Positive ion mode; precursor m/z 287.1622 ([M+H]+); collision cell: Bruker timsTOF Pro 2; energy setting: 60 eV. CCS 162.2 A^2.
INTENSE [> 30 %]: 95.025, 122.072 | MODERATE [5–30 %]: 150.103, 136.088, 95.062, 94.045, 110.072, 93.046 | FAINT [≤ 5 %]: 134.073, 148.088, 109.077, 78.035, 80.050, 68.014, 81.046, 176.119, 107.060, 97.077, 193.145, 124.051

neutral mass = 286.1542
precursor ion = C14H19N6O+
fragments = 150.103 C8H12N3+; 136.088 C7H10N3+; 122.072 C6H8N3+; 95.062 C5H7N2+; 95.025 C4H3N2O+
formula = C14H18N6O
rdbe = 9
groups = amide; aniline nitrogen; imidazole
smiles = C1CN(C(=O)c2cnc[nH]2)CCCN1c1ccc(C)nn1
name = 1-(1H-imidazole-5-carbonyl)-4-(6-methylpyridazin-3-yl)-1,4-diazepane
